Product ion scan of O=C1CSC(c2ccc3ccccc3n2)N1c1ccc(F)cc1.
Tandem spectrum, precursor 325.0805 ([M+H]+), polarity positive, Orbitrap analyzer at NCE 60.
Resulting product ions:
strong (>30%): 130.065 251.098
medium (5-30%): 124.056 146.060 158.060 186.037 249.082 250.090
weak (<5%): 109.045 122.040 176.016 183.055 214.032 224.087 231.092 235.079
